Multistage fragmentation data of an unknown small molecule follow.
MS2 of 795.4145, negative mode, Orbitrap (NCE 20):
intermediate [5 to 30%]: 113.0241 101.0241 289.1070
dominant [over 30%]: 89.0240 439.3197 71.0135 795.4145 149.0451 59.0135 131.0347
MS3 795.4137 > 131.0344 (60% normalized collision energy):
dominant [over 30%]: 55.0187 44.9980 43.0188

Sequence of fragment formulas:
C41H63O15- -(C36H56O11)-> C5H7O4-
- Which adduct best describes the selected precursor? [M-H]-
- What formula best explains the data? C41H64O15
- Chemical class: Prenol lipids / Terpene glycosides
- Which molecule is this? Dianchinenoside B
- SMILES: CC1(C)CCC2(C(=O)OC3OC(CO)C(O)C(O)C3O)C(O)CC3(C)C(=CCC4C5(C)CCC(OC6OCC(O)C(O)C6O)C(C)(C(=O)O)C5CCC43C)C2C1
